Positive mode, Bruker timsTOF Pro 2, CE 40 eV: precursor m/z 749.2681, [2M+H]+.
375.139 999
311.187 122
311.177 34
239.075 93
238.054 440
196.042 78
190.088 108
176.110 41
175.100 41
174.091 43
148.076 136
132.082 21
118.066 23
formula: C19H22N2O4S
groups: amide, aniline nitrogen, sulfonamide, benzene ring
smiles: CCOc1cccc(NS(=O)(=O)c2ccc3c(c2)CC(C)N3C(C)=O)c1
